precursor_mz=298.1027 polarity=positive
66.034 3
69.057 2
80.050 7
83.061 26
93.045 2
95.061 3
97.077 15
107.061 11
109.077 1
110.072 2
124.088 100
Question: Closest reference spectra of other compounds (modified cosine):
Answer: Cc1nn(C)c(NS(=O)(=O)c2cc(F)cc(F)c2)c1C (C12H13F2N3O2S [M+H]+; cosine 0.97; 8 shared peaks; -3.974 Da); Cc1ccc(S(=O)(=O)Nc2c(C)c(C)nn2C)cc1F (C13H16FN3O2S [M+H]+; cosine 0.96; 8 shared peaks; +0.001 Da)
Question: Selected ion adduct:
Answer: [M+H]+
Question: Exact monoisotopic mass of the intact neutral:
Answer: 297.0947
Question: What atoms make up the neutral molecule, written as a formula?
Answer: C13H16FN3O2S
Question: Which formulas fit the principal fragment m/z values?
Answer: 97.077 C5H9N2+; 80.050 C5H6N+
Question: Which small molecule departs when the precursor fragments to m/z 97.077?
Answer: C8H8FNO2S
Question: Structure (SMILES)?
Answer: Cc1ccc(F)c(S(=O)(=O)Nc2c(C)c(C)nn2C)c1
Question: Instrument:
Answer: Bruker timsTOF Pro 2
Question: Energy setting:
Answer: 60 eV
Question: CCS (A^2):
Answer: 163.4
